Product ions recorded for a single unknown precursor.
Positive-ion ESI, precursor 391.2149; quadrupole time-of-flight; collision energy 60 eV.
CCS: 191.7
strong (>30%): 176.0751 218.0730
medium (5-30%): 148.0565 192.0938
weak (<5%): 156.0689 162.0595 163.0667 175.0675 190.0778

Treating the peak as [M+H]+ leaves a neutral of 391.2149 - 1.0073 = 390.2076 Da.
formula_candidates=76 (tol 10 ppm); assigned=C20H27FN4O3; error=+2.3 ppm; rdbe=9
Assigned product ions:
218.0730 C11H9FN3O+, loss of C9H19NO2
192.0938 C10H11FN3+, loss of C10H17NO3
176.0751 C10H9FN2+, loss of C10H19N2O3
175.0675 C10H8FN2+, loss of C10H20N2O3
Fragment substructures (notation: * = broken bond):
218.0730 *C(=O)NCc1ccc(-n2ccnc2)c(F)c1
192.0938 *NCc1ccc(-n2ccnc2)c(F)c1
176.0751 *Cc1ccc(-n2ccnc2)c(F)c1
175.0675 *Cc1ccc(-n2ccnc2)c(F)c1
ID: c1cn(-c2ccc(CNC(=O)NCC3(O)CC(OCC)C3(C)C)cc2F)cn1  FORMULA: C20H27FN4O3
No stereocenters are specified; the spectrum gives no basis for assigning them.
